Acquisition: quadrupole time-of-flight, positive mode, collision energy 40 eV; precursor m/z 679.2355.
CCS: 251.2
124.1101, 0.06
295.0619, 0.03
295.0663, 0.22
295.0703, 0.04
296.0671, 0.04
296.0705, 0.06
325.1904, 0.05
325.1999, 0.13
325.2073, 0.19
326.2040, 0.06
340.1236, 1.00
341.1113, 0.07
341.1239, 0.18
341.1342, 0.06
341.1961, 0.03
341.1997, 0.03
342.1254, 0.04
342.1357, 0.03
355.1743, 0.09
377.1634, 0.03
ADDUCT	[2M+H]+
FORMULA	C17H17N5OS
PRECURSOR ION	C34H35N10O2S2+
SMILES	CN(C)Cc1cccc(NC(=O)c2csc(-c3cnccn3)n2)c1
